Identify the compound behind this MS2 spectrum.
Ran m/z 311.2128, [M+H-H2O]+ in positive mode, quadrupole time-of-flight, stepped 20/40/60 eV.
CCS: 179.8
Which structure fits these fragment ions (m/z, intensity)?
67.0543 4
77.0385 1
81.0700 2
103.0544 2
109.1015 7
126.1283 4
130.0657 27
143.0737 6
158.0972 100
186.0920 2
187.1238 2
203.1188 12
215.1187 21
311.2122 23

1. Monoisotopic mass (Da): 328.2151
2. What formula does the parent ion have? C20H27N2O+
3. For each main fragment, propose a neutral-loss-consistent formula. 215.1187 C13H15N2O+; 158.0972 C11H12N+; 130.0657 C9H8N+
4. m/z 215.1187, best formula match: C13H15N2O+
5. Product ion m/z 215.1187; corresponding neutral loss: C7H12
6. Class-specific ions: 130.0657 = indolylmethyl (quinolinium)
7. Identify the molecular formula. C20H28N2O2
8. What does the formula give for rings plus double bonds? 8
9. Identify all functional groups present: amide, alcohol, benzene ring, indole
10. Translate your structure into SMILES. CCn1cc(CC(=O)NCC(C)(O)C2CCCC2)c2ccccc21
